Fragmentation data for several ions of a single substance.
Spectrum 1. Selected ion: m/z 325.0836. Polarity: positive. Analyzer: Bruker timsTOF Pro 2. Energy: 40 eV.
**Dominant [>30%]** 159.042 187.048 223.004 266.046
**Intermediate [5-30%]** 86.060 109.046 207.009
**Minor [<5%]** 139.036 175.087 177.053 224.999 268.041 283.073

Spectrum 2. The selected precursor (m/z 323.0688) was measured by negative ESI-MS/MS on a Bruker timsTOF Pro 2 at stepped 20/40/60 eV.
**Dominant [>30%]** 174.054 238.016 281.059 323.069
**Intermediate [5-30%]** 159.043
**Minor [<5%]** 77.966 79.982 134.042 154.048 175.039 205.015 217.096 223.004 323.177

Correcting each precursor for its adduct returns 324.0763 from 325.0836 as [M+H]+; 324.0761 from 323.0688 as [M-H]-.
- Anyone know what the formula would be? C12H15F3N2O3S
- Main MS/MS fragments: from the [M-H]- precursor, 281.059 C10H12F3N2O2S-; 238.016 C8H7F3NO2S-; 223.004 C8H6F3O2S-; 159.043 C8H6F3-; 79.982 H2NO2S-
- Predicted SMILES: CC(=O)NCCNS(=O)(=O)c1ccc(C)c(C(F)(F)F)c1
